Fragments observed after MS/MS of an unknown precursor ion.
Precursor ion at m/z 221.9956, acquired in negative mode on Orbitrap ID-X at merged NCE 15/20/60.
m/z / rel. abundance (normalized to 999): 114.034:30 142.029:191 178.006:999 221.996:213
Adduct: [M-H]-
Formula: C10H6ClNO3
Name: 7-Chlorokynurenic acid
Smiles: O=C(O)c1cc(=O)c2ccc(Cl)cc2[nH]1
